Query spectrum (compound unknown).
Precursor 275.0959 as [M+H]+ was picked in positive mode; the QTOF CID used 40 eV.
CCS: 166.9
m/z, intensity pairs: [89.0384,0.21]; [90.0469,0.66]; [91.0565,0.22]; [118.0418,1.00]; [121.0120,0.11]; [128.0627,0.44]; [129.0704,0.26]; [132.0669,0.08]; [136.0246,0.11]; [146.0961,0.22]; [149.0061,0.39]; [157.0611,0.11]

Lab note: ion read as [M+H]+, so M = 275.0959 - 1.0073 = 274.0886 Da.
Candidate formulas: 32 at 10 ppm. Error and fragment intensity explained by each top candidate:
C13H14N4OS -0.8 ppm, 94%
C10H12F2N4O3 +3.2 ppm, 84%
C10H15FN4O2S -4.9 ppm, 94%
C11H19N2O2PS -6.8 ppm, 94%
C7H16F2N4O3S -9.1 ppm, 86%
Coverage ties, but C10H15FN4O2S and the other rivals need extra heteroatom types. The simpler C13H14N4OS is right (-0.8 ppm; RDBE 9).
Can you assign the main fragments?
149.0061 C8H5OS+, loss of C5H10N4
146.0961 C10H12N+, loss of C3H3N3OS
121.0120 C7H5S+, loss of C6H10N4O
90.0469 C7H6+, loss of C6H9N4OS
89.0384 C7H5+, loss of C6H10N4OS
Possible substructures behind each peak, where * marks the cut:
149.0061 *SCc1ccc(C(*)=O)cc1
121.0120 *SCc1ccc(*)cc1
90.0469 *Cc1ccc(*)cc1
89.0384 *Cc1ccc(*)cc1
The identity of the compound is O=C(NC1CC1)c1ccc(CSc2nnc[nH]2)cc1, formula C13H14N4OS.
